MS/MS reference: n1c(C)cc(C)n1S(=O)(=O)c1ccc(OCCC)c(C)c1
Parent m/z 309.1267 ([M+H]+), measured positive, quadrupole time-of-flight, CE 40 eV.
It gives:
m/z	I	annotation
107.0501	1.00	C7H7O+
123.0452	0.87
77.0397	0.74	C6H5+
79.0557	0.65	C6H7+
149.0967	0.60	C10H13O+
91.0555	0.55	C7H7+
121.0658	0.36	C8H9O+
93.0710	0.34	C7H9+
Collision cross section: 173.4
